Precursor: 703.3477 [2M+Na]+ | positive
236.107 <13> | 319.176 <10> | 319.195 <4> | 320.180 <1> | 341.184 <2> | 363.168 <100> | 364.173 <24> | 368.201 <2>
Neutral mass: 340.1787
So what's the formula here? C20H24N2O3
Suggested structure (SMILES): c12ccccc1N(C(=O)C1CCC(C(=O)O)N1C1CC1)CC21CCC1
Which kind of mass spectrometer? Bruker timsTOF Pro 2
Which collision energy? stepped 20/40/60 eV
Collision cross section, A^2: 261.7
